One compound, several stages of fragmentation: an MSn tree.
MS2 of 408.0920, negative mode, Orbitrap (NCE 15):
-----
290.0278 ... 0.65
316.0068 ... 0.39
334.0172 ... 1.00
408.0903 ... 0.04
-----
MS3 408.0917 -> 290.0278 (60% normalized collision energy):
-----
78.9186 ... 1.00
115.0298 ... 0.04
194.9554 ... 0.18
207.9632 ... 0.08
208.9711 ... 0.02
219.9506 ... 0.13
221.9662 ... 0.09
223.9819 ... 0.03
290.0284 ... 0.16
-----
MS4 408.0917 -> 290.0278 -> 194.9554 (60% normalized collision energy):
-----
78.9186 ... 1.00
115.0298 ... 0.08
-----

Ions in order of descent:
C18H23BrN3O3- -(C5H10O3)-> C13H13BrN3- -(C6H9N)-> C7H4BrN2-
Q: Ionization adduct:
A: [M-H]-
Q: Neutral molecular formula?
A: C18H24BrN3O3
Q: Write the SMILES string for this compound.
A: CC(C)(C)OC(=O)N1C2CCC(C2)C1C(=O)Nc1ccc(Br)cc1N
